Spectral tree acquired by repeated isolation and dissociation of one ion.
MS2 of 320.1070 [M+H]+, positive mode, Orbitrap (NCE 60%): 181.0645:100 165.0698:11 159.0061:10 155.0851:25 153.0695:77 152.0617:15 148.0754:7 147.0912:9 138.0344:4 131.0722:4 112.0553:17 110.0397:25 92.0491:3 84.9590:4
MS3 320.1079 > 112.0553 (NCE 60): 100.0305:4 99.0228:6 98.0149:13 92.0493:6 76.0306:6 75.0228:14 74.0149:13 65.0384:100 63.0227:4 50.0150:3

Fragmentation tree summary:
C20H15FNO2+ -(C14H8O2)-> C6H7FN+
Question: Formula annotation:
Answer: C20H14FNO2
Question: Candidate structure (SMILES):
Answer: O=C(Cc1coc2ccc3ccccc3c12)Nc1ccccc1F
Question: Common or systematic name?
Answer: N-(2-fluorophenyl)-2-naphtho[2,1-b]furan-1-ylacetamide
